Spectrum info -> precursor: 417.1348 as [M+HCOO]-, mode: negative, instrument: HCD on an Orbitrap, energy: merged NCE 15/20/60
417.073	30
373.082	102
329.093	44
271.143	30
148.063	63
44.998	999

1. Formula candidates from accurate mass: C17H20N6O2S (-0.7 ppm), C17H26ClN2O3P (-1.0 ppm), C11H22ClF5N4O2 (+3.9 ppm), C18H21N4O3P (+4.0 ppm); 52 CHNOPSFCl formulas within 5 ppm
2. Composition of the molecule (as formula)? C17H20N6O2S
3. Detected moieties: amide, piperidine, thiophene
4. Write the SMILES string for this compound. O=C(CCc1nc(-c2cccs2)no1)N1CCC(Cn2ccnn2)CC1
